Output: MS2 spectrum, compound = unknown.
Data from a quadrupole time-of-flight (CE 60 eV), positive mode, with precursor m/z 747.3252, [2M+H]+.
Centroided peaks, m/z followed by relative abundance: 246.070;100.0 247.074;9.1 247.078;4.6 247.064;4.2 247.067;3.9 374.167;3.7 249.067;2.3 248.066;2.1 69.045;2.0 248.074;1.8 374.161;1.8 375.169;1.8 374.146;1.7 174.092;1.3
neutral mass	373.1572
precursor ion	C36H47N10O4S2+
fragments	246.070 C12H12N3OS+
formula	C18H23N5O2S
rdbe	10
smiles	CC(=O)N1CCN(C(=O)CSc2nnc(C)n2-c2ccc(C)cc2)CC1
